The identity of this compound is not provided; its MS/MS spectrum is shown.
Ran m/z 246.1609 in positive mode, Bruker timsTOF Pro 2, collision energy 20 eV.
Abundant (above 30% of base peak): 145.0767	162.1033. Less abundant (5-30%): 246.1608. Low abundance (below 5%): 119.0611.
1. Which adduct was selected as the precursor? [M+H]+
2. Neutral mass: 245.1528
3. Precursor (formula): C14H20N3O+
4. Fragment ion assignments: 162.1033 C9H12N3+; 145.0767 C9H9N2+
5. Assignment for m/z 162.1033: C9H12N3+
6. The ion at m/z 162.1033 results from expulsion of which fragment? C5H8O
7. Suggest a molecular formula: C14H19N3O
8. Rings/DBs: 7
9. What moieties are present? amide, benzene ring, imidazole
10. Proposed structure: CCCCC(=O)NC(C)c1nc2ccccc2[nH]1
11. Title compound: N-[1-(1H-1,3-benzodiazol-2-yl)ethyl]pentanamide
